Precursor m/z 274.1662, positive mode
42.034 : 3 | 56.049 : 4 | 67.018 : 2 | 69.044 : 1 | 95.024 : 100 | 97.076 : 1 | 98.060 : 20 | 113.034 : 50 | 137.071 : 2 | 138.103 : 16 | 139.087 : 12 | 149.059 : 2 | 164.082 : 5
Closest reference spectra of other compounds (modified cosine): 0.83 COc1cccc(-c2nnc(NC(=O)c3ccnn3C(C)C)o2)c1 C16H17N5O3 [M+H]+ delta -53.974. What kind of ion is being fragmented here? [M+H]+. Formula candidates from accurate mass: C14H19N5O (-0.1 ppm), C6H21ClFN9 (-1.2 ppm), C14H27NS2 (+1.6 ppm), C11H20FN5O2 (-4.3 ppm); 6 CHNOPSFCl formulas within 5 ppm. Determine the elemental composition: C14H19N5O. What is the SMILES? CCc1cc(NC(=O)c2ccnn2C(C)C)nc(C)n1. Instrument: Orbitrap ID-X. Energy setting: NCE 60.
